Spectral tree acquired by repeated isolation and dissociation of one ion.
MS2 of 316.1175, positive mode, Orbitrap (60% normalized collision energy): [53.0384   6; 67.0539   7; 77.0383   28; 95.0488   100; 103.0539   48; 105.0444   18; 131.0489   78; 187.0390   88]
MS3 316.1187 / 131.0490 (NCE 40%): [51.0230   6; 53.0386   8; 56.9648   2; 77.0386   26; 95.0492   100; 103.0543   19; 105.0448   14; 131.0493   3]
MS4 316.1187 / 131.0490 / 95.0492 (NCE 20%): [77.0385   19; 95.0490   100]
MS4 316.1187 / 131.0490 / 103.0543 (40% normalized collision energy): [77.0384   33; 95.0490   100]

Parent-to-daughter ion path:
C17H18NO5+, minus C8H11NO4 gives C9H7O+, minus C3 gives C6H7O+
C17H18NO5+, minus C8H11NO4 gives C9H7O+, minus CO gives C8H7+
What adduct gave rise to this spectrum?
[M+H]+
Provide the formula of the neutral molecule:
C17H17NO5
Molecular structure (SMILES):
O=C(O)C1CCN(C(=O)c2ccc(Oc3ccccc3)o2)CC1
